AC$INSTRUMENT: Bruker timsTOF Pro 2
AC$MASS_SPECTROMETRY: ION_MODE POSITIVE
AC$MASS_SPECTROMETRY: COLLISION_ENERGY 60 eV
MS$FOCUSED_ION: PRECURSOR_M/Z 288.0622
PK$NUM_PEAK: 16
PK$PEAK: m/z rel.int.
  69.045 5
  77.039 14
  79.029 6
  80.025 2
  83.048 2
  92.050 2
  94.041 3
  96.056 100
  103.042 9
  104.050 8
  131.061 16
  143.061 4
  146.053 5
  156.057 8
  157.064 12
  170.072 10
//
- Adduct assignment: [M+H]+
- MONOISOTOPIC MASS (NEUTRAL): 287.0540
- Give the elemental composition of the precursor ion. C11H12F2N3O2S+
- Propose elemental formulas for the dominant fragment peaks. 96.056 C4H6N3+; 79.029 C4H3N2+; 69.045 C3H5N2+
- Composition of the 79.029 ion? C4H3N2+
- The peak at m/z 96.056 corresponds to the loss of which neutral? C7H6F2O2S
- Elemental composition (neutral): C11H11F2N3O2S
- Unsaturation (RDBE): 7
- Does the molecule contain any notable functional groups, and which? aniline nitrogen; sulfonamide; benzene ring; pyrazole
- Which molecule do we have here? N-[1-(2,2-difluoroethyl)-1H-pyrazol-3-yl]benzenesulfonamide
- Annotation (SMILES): O=S(=O)(Nc1ccn(CC(F)F)n1)c1ccccc1
